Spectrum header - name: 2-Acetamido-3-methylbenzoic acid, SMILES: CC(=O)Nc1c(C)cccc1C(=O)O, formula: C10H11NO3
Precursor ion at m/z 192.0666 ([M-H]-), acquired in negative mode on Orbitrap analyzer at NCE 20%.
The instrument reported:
m/z         Intensität
41.0029     172
106.0659    785
130.0659    34
148.0765    281
150.0558    999
192.0664    194
